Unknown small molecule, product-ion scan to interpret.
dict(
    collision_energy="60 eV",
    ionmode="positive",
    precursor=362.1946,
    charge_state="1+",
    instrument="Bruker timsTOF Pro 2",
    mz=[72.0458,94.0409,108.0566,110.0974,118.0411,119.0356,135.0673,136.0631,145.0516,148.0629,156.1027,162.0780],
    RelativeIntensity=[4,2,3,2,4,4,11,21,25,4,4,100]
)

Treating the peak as [M+H]+ leaves a neutral of 362.1946 - 1.0073 = 361.1873 Da.
Of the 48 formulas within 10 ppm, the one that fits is C16H23N7O3 (+3.0 ppm, RDBE 9).
Fragments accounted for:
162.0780 C7H8N5+, loss of C9H16N2O3
156.1027 C8H14NO2+, loss of C8H10N6O
148.0629 C6H6N5+, loss of C10H18N2O3
145.0516 C7H5N4+, loss of C9H19N3O3
136.0631 C5H6N5+, loss of C11H18N2O3; protonated adenine
119.0356 C5H3N4+, loss of C11H21N3O3
72.0458 C3H6NO+, loss of C13H18N6O2
The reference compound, CC(C(=O)NCC1CCC(C(=O)N(C)C)O1)n1cnc2c(N)ncnc21, has the formula C16H23N7O3.
